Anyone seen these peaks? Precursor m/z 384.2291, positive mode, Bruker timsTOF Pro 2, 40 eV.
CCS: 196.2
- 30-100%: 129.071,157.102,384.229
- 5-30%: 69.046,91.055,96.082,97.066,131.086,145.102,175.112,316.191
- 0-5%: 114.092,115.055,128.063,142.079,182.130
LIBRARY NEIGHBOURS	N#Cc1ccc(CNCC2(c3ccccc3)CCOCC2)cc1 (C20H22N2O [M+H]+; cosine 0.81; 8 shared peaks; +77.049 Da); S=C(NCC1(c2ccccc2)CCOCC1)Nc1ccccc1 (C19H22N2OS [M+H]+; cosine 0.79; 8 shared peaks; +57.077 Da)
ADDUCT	[M+H]+
FORMULA	C22H29N3O3
SMILES	O=C(NC1CC(Cn2ccnc2)CC1O)C1(Cc2ccccc2)CCOCC1
